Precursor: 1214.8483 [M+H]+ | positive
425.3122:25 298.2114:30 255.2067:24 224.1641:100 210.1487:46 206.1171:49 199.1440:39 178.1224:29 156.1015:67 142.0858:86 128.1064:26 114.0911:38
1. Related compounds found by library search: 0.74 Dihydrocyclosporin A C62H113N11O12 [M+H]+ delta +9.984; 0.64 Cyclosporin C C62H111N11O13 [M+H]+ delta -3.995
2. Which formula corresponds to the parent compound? C63H111N11O12
3. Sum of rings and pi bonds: 14
4. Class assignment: Peptoid-peptide hybrids
5. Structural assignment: C=CC=CCC(C)C(O)C1C(=O)NC(CC)C(=O)N(C)CC(=O)N(C)C(CC(C)C)C(=O)NC(C(C)C)C(=O)N(C)C(CC(C)C)C(=O)NC(C)C(=O)NC(C)C(=O)N(C)C(CC(C)C)C(=O)N(C)C(CC(C)C)C(=O)N(C)C(C(C)C)C(=O)N1C
6. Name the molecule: Voclosporin
7. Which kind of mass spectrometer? Orbitrap ID-X
8. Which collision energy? 20% (normalized)
